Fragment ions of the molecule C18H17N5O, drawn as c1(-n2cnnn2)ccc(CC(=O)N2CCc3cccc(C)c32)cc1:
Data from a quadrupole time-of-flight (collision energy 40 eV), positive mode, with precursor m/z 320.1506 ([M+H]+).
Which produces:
131.061 = 999
134.097 = 302 [C9H12N+]
119.074 = 258 [C8H9N+]
160.075 = 257 [C10H10NO+]
142.066 = 196 [C10H8N+]
133.089 = 137 [C9H11N+]
132.080 = 123 [C9H10N+]
187.062 = 93 [C9H7N4O+]
90.047 = 89 [C7H6+]
118.067 = 73 [C8H8N+]
117.059 = 58 [C8H7N+]
104.050 = 25 [C7H6N+]
132.085 = 22
CCS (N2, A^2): 190.2
